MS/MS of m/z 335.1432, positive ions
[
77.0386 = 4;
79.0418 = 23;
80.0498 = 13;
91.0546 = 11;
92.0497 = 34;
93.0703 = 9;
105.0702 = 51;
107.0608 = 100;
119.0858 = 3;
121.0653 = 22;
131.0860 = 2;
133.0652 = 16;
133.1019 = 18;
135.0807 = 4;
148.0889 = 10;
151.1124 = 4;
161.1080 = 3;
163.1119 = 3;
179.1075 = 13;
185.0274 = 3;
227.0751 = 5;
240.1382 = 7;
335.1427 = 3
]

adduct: [M+H]+
formula: C17H22N2O3S
fragments: 121.0653 C8H9O+; 107.0608 C6H7N2+; 105.0702 C8H9+; 92.0497 C6H6N+; 79.0418 C5H5N+
smiles: COc1cc(C)c(C(C)C)cc1S(=O)(=O)NCc1cccnc1
instrument: Bruker timsTOF Pro 2
collision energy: 40 eV
ccs: 187.4
